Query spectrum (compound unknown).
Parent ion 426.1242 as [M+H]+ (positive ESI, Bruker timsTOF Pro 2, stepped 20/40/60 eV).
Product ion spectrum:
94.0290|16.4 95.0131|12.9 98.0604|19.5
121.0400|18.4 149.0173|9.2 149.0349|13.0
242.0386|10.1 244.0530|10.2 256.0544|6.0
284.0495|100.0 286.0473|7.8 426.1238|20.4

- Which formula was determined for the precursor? C20H20N5O4S+
- Fragmentation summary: 284.0495 C14H10N3O2S+, 121.0400 C6H5N2O+, 98.0604 C5H8NO+
- Based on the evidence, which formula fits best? C20H19N5O4S
- Substructure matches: amide; lactam; imide; thioether; benzene ring; furan
- Resolved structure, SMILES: O=C(CSc1nnc(-c2ccco2)n1-c1ccccc1)NC(=O)CN1CCCC1=O
